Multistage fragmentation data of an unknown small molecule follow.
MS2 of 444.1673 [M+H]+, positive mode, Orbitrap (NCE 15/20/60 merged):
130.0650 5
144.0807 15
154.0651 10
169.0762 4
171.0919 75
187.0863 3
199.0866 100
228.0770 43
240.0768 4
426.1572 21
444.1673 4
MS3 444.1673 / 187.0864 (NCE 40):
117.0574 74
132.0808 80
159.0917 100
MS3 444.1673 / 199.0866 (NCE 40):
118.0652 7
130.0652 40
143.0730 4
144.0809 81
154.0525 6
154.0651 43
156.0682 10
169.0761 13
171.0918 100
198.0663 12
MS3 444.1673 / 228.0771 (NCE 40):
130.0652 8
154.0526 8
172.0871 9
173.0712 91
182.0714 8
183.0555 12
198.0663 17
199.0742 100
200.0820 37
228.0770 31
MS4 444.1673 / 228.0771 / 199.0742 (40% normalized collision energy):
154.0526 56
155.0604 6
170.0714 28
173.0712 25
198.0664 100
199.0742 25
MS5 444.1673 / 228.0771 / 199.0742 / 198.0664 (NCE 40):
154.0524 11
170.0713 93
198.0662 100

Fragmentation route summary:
C24H22N5O4+, minus C13H11N3O3 gives C11H11N2O+
C24H22N5O4+, minus C12H11N3O3 gives C12H11N2O+
C24H22N5O4+, minus C12H12N2O2 gives C12H10N3O2+, minus CHO gives C11H9N3O+, minus H gives C11H8N3O+
Q: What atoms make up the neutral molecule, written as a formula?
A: C24H21N5O4
Q: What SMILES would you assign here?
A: c1ccc2nc3n(c(=O)c2c1)C1CC2(O)c4ccccc4N4C(=O)C(C)N(C42)C3(C)NC1=O
Q: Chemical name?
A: BRD-K35234321-001-01-9
Q: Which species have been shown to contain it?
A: Aspergillus fumigatus
